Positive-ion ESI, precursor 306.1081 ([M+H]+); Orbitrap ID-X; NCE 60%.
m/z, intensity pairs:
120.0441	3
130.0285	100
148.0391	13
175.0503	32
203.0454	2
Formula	C14H15N3O5
Fragments	175.0503 C9H7N2O2+; 130.0285 C8H4NO+
Groups	carboxylic acid, amide, methoxy, benzene ring
Smiles	COCCNC(=O)Cn1nc(C(=O)O)c2ccccc2c1=O
